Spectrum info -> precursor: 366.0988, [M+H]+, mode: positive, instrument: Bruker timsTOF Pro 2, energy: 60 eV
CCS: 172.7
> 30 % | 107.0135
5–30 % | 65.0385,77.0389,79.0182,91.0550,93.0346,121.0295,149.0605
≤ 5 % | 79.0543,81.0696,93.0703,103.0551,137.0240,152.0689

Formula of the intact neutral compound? C15H18F3NO4S
Q: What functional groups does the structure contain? sulfonamide, benzene ring, piperidine, trifluoromethyl
Connectivity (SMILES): O=S(=O)(c1ccc2c(c1)OCCCO2)N1CCCC(C(F)(F)F)C1
